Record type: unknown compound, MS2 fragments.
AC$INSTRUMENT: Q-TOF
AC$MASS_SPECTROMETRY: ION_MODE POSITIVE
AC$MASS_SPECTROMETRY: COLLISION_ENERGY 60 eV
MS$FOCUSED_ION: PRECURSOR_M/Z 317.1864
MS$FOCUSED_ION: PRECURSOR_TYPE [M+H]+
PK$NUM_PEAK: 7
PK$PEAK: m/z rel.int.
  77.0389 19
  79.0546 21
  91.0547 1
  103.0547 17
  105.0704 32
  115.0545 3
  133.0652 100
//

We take [M+H]+, so the intact neutral weighs 317.1864 - 1.0073 = 316.1791 Da.
Of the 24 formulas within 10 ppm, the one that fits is C18H24N2O3 (+1.4 ppm, RDBE 8).
Breaking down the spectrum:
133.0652 C9H9O+, loss of C9H16N2O2
105.0704 C8H9+, loss of C10H16N2O3
103.0547 C8H7+, loss of C10H18N2O3
79.0546 C6H7+, loss of C12H18N2O3
77.0389 C6H5+, loss of C12H20N2O3; phenyl
Final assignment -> 1-[(2,3-dihydro-1-benzofuran-5-yl)methyl]-4-(oxolane-2-carbonyl)piperazine, C18H24N2O3, O=C(C1CCCO1)N1CCN(Cc2ccc3c(c2)CCO3)CC1
